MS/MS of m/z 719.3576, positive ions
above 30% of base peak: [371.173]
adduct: [2M+Na]+
neutral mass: 348.1838
formula: C22H24N2O2
instrument: Bruker timsTOF Pro 2
collision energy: stepped 20/40/60 eV
ccs: 277.9
